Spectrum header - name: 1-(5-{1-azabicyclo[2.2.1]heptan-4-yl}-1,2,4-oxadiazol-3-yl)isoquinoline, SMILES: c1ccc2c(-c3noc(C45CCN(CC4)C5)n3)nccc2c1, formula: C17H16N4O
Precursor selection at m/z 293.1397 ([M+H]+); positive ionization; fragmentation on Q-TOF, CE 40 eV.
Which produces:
293.1409   7% "C17H17N4O+"; 250.0983   4% "C15H12N3O+"; 222.1035   10% "C14H12N3+"; 210.1041   4% "C13H12N3+"; 194.0851   6%; 170.0721   12% "C10H8N3+"; 155.0605   17%; 145.0768   13%; 128.0500   59% "C9H6N+"; 124.0760   16%; 122.0603   2%; 96.0812   100% "C6H10N+"; 94.0660   12% "C6H8N+"; 81.0576   5% "C5H7N+"; 80.0495   2% "C5H6N+"; 79.0551   3% "C6H7+"; 77.0391   3% "C6H5+"; 67.0550   5% "C5H7+"
